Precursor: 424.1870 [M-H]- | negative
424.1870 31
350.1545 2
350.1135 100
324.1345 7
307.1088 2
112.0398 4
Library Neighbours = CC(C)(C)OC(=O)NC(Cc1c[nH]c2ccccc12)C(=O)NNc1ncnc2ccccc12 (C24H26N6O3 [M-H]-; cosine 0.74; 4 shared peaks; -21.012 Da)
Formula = C23H27N3O5
Precursor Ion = C23H26N3O5-
Neutral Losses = C5H8O2 (a Boc group, as isobutene + CO2) to 324.1345
Smiles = CC(C)(C)OC(=O)NCCCC#Cc1cccc2c1CN(C1CCC(=O)NC1=O)C2=O
Instrument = Orbitrap ID-X
Collision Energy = NCE 20%
